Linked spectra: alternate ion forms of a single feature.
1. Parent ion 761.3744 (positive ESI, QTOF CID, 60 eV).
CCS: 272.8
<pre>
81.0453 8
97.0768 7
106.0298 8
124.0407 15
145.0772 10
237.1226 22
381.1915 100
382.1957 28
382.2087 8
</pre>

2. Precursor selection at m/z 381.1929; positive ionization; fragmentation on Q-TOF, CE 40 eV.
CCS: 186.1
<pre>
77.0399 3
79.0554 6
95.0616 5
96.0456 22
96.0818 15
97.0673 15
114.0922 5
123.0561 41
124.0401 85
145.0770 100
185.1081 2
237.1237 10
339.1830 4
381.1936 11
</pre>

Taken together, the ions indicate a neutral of 380.1836 from 761.3744 as [2M+H]+, 380.1856 from 381.1929 as [M+H]+.
What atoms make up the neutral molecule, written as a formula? C21H24N4O3. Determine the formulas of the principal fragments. from the [2M+H]+ precursor, 381.1915 C21H25N4O3+; 237.1226 C12H17N2O3+; 145.0772 C9H9N2+; 124.0407 C6H6NO2+; 81.0453 C4H5N2+. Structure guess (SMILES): O=C(CCc1ccon1)NC1CC(Cn2ccnc2-c2ccccc2)CC1O.
